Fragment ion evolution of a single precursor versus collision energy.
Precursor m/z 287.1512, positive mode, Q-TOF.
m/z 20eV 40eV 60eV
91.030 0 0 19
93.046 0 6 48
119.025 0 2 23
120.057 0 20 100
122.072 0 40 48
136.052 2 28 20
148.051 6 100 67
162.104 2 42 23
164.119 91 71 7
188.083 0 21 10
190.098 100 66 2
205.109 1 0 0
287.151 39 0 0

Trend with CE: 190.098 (C10H12N3O+) dominant early, 120.057 (C6H6N3+) dominant late.
Adduct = [M+H]+
Fragments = 190.098 C10H12N3O+, 188.083 C10H10N3O+, 164.119 C9H14N3+, 162.104 C9H12N3+, 148.051 C7H6N3O+, 136.052 C6H6N3O+, 122.072 C6H8N3+, 120.057 C6H6N3+
Formula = C15H18N4O2
Smiles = O=C(NCc1ccoc1)Nc1cccnc1N1CCCC1
